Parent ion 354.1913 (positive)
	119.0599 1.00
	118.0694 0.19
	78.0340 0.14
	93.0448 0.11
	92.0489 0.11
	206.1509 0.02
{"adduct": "[M+Na]+", "formula": "C17H25N5O2", "smiles": "COc1cccc(CNCC2OCCN(C)C2c2ccnn2C)n1", "instrument": "Bruker timsTOF Pro 2", "collision_energy": "60 eV", "ccs": "195.6"}
